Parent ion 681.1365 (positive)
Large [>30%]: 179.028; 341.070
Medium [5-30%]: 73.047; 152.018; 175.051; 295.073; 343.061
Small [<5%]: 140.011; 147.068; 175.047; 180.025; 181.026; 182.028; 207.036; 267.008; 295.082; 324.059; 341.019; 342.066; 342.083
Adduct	[2M+H]+
Neutral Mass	340.0630
Formula	C16H12N4O3S
Rdbe	13
Smiles	Cc1cc2c(=O)[nH]c(Cc3c[nH]c4ccc([N+](=O)[O-])cc34)nc2s1
Instrument	Bruker timsTOF Pro 2
Collision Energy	60 eV
Ccs	241.9
